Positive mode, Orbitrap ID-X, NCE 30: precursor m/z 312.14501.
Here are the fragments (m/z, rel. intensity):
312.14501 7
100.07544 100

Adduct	[M+H]+
Candidate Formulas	C16H17N5O2 (-1.6 ppm), C11H17F4N5O (+2.6 ppm), C13H23F2NO3S (+3.4 ppm), C13H26FNO2S2 (-3.7 ppm); 14 CHNOPSFCl formulas within 5 ppm
Formula	C16H17N5O2
Fragments	100.07544 C5H10NO+
Name	N-(4-cyano-2-phenylpyrazol-3-yl)-2-morpholin-4-ylacetamide
Smiles	N#Cc1cnn(-c2ccccc2)c1NC(=O)CN1CCOCC1
